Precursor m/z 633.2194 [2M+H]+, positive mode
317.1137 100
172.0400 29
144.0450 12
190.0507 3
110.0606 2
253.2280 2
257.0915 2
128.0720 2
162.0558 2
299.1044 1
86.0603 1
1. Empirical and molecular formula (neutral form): C16H16N2O5
2. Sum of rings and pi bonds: 10
3. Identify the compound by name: 2-[4-(1-oxo-1,2-dihydroisoquinoline-3-carbonyl)morpholin-2-yl]acetic acid
4. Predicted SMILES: O=C(O)CC1CN(C(=O)c2cc3ccccc3c(=O)[nH]2)CCO1
5. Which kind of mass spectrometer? Bruker timsTOF Pro 2
6. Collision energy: stepped 20/40/60 eV
7. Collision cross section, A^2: 244.5
